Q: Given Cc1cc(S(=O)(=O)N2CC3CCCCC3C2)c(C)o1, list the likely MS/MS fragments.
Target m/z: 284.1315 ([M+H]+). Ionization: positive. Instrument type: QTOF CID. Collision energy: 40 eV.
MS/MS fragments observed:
ProductMz = 67.0549; 79.0550; 81.0706; 82.0656; 95.0497; 95.0863; 107.0862; 110.0972; 111.0450; 117.0013; 124.1131; 126.1287; 159.0121; 176.1445
I = 2; 4; 3; 3; 15; 21; 3; 11; 100; 7; 72; 16; 53; 14
